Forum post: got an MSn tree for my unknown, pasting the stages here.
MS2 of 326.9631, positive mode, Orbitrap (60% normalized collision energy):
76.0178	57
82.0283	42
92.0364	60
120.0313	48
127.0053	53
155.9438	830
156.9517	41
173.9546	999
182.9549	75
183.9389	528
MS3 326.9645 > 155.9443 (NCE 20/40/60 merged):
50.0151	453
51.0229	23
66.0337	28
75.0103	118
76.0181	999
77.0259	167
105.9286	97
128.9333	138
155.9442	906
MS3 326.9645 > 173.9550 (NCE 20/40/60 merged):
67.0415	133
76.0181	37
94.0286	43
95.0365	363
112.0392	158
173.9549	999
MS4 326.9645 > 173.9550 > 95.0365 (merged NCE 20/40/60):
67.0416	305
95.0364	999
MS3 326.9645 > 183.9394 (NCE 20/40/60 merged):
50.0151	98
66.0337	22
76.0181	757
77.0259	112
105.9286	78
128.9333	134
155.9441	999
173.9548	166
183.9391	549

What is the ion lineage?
C11H9BrClN4O+ -(C6H6ClN3O)-> C5H3BrN+
C11H9BrClN4O+ -(C5H6ClN3)-> C6H3BrNO+
{"adduct": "[M+H]+", "formula": "C11H8BrClN4O", "name": "5-bromo-N'-(6-chloro-2-pyridinyl)nicotinohydrazide", "smiles": "O=C(NNc1cccc(Cl)n1)c1cncc(Br)c1"}
